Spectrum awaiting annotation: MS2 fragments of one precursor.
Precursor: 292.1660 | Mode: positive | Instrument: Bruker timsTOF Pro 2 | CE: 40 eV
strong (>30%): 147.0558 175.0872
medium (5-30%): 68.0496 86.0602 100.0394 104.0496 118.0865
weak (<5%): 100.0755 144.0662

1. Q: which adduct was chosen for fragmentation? [M+H]+
2. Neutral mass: 291.1583
3. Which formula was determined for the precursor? C15H22N3O3+
4. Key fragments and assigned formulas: 175.0872 C10H11N2O+; 147.0558 C8H7N2O+; 118.0865 C5H12NO2+
5. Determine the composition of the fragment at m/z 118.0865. C5H12NO2+
6. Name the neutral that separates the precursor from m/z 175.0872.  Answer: C5H11NO2
7. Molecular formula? C15H21N3O3
8. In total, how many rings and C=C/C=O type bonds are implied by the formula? 7
9. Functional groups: alcohol, methoxy, urea, pyridine, pyrrolidine
10. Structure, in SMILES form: COC1CN(C(=O)Nc2ccc(C3CCC3)cn2)CC1O
